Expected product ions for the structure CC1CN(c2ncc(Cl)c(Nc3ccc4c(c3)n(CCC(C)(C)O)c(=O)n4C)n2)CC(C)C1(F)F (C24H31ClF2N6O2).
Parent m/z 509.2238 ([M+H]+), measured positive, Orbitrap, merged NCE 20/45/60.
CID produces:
69.0698 / 25% <C5H9+>
108.0809 / 21% <C7H10N+>
288.0653 / 33%
303.0760 / 73% <C13H12ClN6O+>
395.1386 / 37% <C20H20ClN6O+>
415.1449 / 44% <C20H21ClFN6O+>
435.1510 / 53% <C20H22ClF2N6O+>
509.2236 / 100% <C24H32ClF2N6O2+>
